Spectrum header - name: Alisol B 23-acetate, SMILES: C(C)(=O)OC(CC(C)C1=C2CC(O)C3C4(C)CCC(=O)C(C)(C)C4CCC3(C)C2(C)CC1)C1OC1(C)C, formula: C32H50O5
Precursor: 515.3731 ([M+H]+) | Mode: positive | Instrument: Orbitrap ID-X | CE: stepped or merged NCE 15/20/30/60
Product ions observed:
97.0646 82
107.0853 100
109.1010 62
121.1010 73
133.1011 78
145.1012 62
151.1118 70
201.1640 63
